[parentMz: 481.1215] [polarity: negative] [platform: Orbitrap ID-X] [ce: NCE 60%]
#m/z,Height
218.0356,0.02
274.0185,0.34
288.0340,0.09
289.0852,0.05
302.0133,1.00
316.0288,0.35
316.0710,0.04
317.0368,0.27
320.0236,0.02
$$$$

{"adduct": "[M+Cl]-", "neutral_mass": "446.1521", "precursor_ion": "C22H24Cl2FN4O3-", "fragments": "302.0133 C14H6ClFN3O2-; 288.0340 C14H8ClFN3O-; 274.0185 C13H6ClFN3O-", "formula": "C22H24ClFN4O3", "rdbe": "12", "class": "Organoheterocyclic compounds > Diazanaphthalenes > Benzodiazines", "groups": "methoxy; tertiary amine; aniline nitrogen; benzene ring; morpholine; pyrimidine; aryl fluoride", "name": "Gefitinib", "smiles": "COc1cc2ncnc(Nc3ccc(F)c(Cl)c3)c2cc1OCCCN1CCOCC1"}
